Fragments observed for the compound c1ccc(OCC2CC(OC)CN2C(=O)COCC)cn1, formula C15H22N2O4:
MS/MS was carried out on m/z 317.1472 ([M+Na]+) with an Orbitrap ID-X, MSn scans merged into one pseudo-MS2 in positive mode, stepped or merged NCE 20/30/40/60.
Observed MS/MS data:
s (30-100%): 177.027 317.149
m (5-30%): 43.018 [C2H3O+] 55.054 [C4H7+] 82.065 [C5H8N+] 83.049 [C5H7O+] 101.020 114.016 124.075 [C7H10NO+] 149.012 238.143
